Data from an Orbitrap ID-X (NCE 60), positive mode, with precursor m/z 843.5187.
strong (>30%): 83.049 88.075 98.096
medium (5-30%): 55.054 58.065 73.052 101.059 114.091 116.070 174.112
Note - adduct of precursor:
[M+H]+
Best-fit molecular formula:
C43H74N2O14
Functional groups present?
lactone, aldehyde, alcohol, methoxy, tertiary amine, glycoside
Compound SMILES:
COC1C(O)CC(=O)OC(C)CC=CC=CC(OC2CCC(N(C)C)C(C)O2)C(C)CC(CC=O)C1OC1OC(C)C(OC2CC(C)(O)C(O)C(C)O2)C(N(C)C)C1O
Molecule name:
Spiramycin
